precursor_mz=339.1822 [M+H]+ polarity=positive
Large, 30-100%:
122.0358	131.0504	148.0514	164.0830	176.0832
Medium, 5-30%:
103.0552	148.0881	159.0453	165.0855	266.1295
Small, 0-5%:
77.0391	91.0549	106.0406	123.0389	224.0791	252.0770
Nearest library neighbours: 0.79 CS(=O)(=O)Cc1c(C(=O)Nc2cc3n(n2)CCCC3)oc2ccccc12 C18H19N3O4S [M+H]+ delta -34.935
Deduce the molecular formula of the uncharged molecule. C19H22N4O2
What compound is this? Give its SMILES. CN(C)Cc1c(C(=O)Nc2cc3n(n2)CCCC3)oc2ccccc12
Instrument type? Bruker timsTOF Pro 2
Energy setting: 60 eV
Collision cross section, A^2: 188.8
